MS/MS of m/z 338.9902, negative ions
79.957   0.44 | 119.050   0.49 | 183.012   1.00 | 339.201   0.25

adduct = [M+Cl]-
formula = C14H13BrN2O
precursor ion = C14H13BrClN2O-
groups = amide, benzene ring, pyridine, aryl bromide
name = 3-bromo-4-methyl-N-(3-pyridinylmethyl)benzamide
smiles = Cc1ccc(C(=O)NCc2cccnc2)cc1Br
instrument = Orbitrap ID-X, MSn scans merged into one pseudo-MS2
collision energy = stepped or merged NCE 20/40/60
